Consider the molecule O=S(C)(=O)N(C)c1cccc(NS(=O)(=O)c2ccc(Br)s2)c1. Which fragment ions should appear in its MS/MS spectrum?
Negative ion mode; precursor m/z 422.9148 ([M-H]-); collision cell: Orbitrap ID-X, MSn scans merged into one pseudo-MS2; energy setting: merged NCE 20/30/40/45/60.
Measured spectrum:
**large, above 30% of base peak** 56.980	78.918 [Br-]	200.040
**medium, 5-30%** 94.983	185.017	198.025	199.033	262.994	342.920 [C11H8BrN2O2S2-]	343.928 [C11H9BrN2O2S2-]	422.913 [C12H12BrN2O4S3-]
**small, below 5%** 167.061
